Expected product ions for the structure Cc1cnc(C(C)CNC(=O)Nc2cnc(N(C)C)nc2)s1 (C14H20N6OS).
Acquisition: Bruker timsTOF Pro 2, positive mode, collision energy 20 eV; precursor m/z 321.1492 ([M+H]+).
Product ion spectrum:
dominant (>30%): m/z 157.080 [C7H13N2S+], 165.078 [C7H9N4O+]
intermediate (5-30%): m/z 128.054 [C6H10NS+], 139.099 [C6H11N4+], 183.060 [C8H11N2OS+]
minor (<5%): m/z 140.054 [C7H10NS+]
CCS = 180.6
